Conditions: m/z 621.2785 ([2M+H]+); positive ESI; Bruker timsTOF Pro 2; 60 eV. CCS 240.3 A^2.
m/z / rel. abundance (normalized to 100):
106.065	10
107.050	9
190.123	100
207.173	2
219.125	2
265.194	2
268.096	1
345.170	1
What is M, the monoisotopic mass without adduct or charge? 310.1351. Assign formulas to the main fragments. 190.123 C12H16NO+; 106.065 C7H8N+. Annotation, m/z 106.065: C7H8N+. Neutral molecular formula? C15H22N2O3S. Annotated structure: c1(CS(=O)(=O)NCC=C)ccc(NC(=O)C(C)(C)C)cc1.
